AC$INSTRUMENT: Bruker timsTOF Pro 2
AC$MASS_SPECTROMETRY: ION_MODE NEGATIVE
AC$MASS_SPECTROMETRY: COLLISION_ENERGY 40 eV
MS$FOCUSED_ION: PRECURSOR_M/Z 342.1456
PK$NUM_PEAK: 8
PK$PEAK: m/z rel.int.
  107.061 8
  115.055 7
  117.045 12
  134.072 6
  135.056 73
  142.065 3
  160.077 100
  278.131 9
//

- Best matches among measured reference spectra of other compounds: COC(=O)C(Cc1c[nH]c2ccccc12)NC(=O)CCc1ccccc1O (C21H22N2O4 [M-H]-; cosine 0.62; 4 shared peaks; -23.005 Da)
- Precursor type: [M+HCOO]-
- From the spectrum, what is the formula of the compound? C17H19N3O2
- Formula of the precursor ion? C18H20N3O4-
- Molecular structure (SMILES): O=C(NC1CC(O)C1n1cccn1)C1Cc2ccccc2C1
